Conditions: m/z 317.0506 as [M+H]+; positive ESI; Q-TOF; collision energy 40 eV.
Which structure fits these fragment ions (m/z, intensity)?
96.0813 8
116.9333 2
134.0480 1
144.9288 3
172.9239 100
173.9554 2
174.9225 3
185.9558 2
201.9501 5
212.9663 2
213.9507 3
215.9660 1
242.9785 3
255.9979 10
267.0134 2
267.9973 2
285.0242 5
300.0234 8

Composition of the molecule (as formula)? C12H17BrN2O3
Translate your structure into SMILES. COC1CCN(C(=O)c2coc(Br)c2)C(CN)C1
